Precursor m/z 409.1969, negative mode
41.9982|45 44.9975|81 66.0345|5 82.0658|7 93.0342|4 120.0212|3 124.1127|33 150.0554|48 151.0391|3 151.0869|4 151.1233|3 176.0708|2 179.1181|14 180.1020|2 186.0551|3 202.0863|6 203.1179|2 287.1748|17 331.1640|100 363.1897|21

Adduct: [M+HCOO]-
Candidate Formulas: C14H29ClN6O3 (-0.7 ppm), C19H31ClF2O2 (+1.7 ppm), C19H28N2O5 (-3.1 ppm), C13H26F2N8S (+4.9 ppm), C12H28N8O3S (-5.0 ppm); 22 CHNOPSFCl formulas within 5 ppm
Formula: C19H28N2O5
Precursor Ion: C20H29N2O7-
Diagnostic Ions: 41.9982 = cyanate
Smiles: COC(=O)C(CC(C)C)NC(=O)CCCNC(=O)c1ccc(OC)cc1
Name: methyl N-(4-(((4-methoxyphenyl)carbonyl)amino)butanoyl)leucinate
Instrument: Orbitrap ID-X, MSn scans merged into one pseudo-MS2
Collision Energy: merged NCE 15/20/40/60
